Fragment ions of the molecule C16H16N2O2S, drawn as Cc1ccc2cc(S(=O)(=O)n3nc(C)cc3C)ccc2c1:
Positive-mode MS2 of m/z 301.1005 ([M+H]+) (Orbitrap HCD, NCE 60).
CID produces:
strong (>30%): 120.0440 122.0396 123.0236 137.0505 169.0757
medium (5-30%): 65.0382 141.0695 159.0801
